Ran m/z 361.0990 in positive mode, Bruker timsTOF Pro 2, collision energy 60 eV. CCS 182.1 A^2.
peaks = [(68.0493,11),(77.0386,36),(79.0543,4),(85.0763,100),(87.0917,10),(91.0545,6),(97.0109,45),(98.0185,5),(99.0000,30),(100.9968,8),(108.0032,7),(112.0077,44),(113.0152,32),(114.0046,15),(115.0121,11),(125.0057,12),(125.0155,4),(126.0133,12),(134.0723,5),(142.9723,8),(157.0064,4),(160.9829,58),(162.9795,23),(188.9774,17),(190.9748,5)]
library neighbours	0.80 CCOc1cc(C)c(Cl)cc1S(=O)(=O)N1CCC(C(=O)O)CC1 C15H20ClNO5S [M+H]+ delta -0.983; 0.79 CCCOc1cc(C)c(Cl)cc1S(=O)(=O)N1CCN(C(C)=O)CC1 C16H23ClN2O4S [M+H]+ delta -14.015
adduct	[M+H]+
formula	C15H21ClN2O4S
fragments	188.9774 C7H6ClO2S+; 160.9829 C6H6ClOS+; 142.9723 C6H4ClS+; 113.0152 C6H6Cl+; 87.0917 C4H11N2+; 85.0763 C4H9N2+; 77.0386 C6H5+; 68.0493 C4H6N+
diagnostic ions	125.0155 = chlorobenzyl, 77.0386 = phenyl
rdbe	6
groups	amide; sulfonamide; benzene ring; piperazine; aryl chloride
smiles	CCOc1cc(C)c(Cl)cc1S(=O)(=O)N1CCN(C(C)=O)CC1
